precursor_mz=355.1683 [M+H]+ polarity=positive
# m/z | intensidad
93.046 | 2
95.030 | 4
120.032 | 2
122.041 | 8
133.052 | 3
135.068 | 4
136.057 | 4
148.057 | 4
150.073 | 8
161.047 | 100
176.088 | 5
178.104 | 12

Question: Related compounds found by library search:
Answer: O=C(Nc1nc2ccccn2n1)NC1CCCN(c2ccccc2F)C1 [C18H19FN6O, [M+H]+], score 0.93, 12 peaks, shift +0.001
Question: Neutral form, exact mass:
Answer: 354.1604
Question: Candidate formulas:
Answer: C20H23ClN4 (-0.3 ppm), C18H19FN6O (+1.7 ppm), C17H32ClFS2 (-2.2 ppm), C14H25ClF2N4O2 (-6.7 ppm), C18H24F2N2OS (+9.3 ppm); 61 CHNOPSFCl formulas within 10 ppm
Question: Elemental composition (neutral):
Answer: C18H19FN6O
Question: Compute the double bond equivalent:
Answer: 12
Question: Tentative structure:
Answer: c1ccc(N2CCCC(NC(=O)Nc3nc4ccccn4n3)C2)cc1F
Question: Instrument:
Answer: Bruker timsTOF Pro 2
Question: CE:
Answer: 60 eV
Question: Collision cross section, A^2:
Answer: 184.9
